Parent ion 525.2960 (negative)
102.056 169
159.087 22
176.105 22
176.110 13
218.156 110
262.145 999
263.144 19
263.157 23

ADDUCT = [2M-H]-
FORMULA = C15H21NO3
GROUPS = carboxylic acid, amide, benzene ring
SMILES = CC(C)(CC(=O)NCCCC(=O)O)c1ccccc1
INSTRUMENT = Bruker timsTOF Pro 2
COLLISION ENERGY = stepped 20/40/60 eV
CCS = 227.6
